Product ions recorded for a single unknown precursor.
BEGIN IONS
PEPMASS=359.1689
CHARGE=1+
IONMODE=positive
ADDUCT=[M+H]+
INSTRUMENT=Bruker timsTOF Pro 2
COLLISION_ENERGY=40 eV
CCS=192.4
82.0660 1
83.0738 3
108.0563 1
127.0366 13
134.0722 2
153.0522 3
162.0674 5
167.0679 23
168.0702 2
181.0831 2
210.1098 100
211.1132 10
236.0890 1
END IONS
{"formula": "C19H20F2N4O", "smiles": "Cn1cc(-c2cc(CN3CCCC(c4cc(F)ccc4F)C3)on2)cn1"}
